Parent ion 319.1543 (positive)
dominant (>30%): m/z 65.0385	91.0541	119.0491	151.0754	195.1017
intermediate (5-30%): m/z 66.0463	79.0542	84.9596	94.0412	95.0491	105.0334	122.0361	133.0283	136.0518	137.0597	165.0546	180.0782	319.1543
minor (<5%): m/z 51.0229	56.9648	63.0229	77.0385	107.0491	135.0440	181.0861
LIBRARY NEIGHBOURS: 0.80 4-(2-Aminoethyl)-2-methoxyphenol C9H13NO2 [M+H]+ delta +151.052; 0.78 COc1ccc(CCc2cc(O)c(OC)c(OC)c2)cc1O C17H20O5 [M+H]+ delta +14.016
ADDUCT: [M+H]+
CANDIDATE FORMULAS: C10H24ClFN4O4 (0.0 ppm), C14H18F4N4 (+0.8 ppm), C18H22O5 (+0.9 ppm), C12H15FN10 (+1.6 ppm), C13H23ClN4O3 (+3.6 ppm); 21 CHNOPSFCl formulas within 5 ppm
FORMULA: C18H22O5
FRAGMENTS: 195.1017 C11H15O3+; 180.0782 C10H12O3+; 165.0546 C9H9O3+; 151.0754 C9H11O2+; 137.0597 C8H9O2+; 119.0491 C8H7O+; 91.0541 C7H7+; 65.0385 C5H5+
NAME: Erianin
SMILES: COc1ccc(CCc2cc(OC)c(OC)c(OC)c2)cc1O
INSTRUMENT: Orbitrap ID-X, MSn scans merged into one pseudo-MS2
COLLISION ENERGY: NCE 20/30/40/60 merged
